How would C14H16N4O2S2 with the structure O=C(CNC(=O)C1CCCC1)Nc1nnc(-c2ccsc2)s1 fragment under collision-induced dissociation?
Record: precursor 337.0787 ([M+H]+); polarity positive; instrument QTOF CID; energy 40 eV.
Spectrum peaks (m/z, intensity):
69.0704 (2, C5H9+), 75.0014 (4), 97.0651 (6, C6H9O+), 98.0969 (3, C6H12N+), 125.0173 (3), 141.9786 (12), 166.9737 (6, C6H3N2S2+), 184.0003 (100, C6H6N3S2+), 196.0008 (4, C7H6N3S2+)
Ion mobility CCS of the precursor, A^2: 182.0
